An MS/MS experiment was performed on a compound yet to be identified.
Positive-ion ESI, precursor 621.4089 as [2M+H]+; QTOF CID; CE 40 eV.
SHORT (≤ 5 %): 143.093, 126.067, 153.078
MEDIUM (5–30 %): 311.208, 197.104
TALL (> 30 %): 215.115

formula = C15H26N4O3
groups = amide
smiles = CC(OC1CCCCCC1)C(=O)NCCCc1nc(=O)[nH][nH]1
name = 2-(cycloheptyloxy)-N-[3-(5-oxo-2,5-dihydro-1H-1,2,4-triazol-3-yl)propyl]propanamide
